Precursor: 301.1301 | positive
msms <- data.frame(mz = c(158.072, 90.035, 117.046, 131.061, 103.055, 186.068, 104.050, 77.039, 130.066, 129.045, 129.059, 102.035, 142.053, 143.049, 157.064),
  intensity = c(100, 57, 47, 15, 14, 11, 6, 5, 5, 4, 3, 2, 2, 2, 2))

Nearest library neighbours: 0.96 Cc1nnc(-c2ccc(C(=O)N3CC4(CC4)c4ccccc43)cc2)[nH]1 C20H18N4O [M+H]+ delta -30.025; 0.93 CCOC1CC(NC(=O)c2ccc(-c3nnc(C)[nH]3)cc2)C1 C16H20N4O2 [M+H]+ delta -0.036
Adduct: [M+H]+
Formula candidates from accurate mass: C12H25FO3S2 (-0.3 ppm), C12H17FN4O4 (-1.9 ppm), C15H16N4O3 (+1.9 ppm), C10H22FN2O5P (-7.4 ppm); 36 CHNOPSFCl formulas within 10 ppm
MolecularFormula: C15H16N4O3
What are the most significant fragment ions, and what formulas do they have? 186.068 C10H8N3O+, 158.072 C9H8N3+, 130.066 C9H8N+, 129.059 C9H7N+, 129.045 C8H5N2+, 104.050 C7H6N+, 90.035 C6H4N+, 77.039 C6H5+
Annotation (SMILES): Cc1nnc(-c2ccc(C(=O)N3CCC(C(=O)O)C3)cc2)[nH]1
Which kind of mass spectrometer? Bruker timsTOF Pro 2
Collision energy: 60 eV
Collision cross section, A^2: 172.4
